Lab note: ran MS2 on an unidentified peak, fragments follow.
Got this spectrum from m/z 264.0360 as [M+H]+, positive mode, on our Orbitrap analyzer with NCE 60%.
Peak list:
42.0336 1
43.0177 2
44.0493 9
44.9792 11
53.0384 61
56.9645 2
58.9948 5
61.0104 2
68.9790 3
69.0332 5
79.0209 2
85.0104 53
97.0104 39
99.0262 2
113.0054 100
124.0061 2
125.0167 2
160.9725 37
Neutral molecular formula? C9H13NO4S2. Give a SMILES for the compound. C(=O)(O)CCN(C)S(=O)(=O)c1ccc(C)s1.
